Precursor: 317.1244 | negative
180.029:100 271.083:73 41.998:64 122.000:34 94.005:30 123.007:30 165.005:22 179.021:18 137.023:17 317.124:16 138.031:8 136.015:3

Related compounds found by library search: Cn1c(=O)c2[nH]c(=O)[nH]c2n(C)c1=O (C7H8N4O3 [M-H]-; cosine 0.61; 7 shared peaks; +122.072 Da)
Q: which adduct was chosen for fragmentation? [M-H]-
Monoisotopic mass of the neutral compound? 318.1328
Formula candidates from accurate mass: C9H23ClN4O6 (+3.3 ppm), C15H18N4O4 (-3.5 ppm), C14H26Cl2F2O (-3.8 ppm), C13H17F3N4O2 (+4.1 ppm), C15H23FO4S (+4.9 ppm); 22 CHNOPSFCl formulas within 5 ppm
Formula: C15H18N4O4
What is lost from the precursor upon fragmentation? C2H6O (ethanol) to 271.083
Structurally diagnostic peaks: 41.998 = cyanate
SMILES: CCOC(=O)N(C)c1c(N)n(Cc2ccccc2)c(=O)[nH]c1=O
Which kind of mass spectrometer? Orbitrap ID-X, MSn scans merged into one pseudo-MS2
Which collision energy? stepped or merged NCE 20/30/40/60
